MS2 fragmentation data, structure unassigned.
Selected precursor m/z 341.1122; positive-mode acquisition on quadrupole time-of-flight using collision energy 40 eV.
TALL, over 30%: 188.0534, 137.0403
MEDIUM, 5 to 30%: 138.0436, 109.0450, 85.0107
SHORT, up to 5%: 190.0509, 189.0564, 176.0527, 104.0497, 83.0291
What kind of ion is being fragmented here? [M+H]+. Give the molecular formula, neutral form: C19H17FN2OS. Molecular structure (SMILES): Cc1cccc(C(=O)NCCc2csc(-c3ccccc3)n2)c1F. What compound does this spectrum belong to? 2-fluoro-3-methyl-N-[2-(2-phenyl-1,3-thiazol-4-yl)ethyl]benzamide.
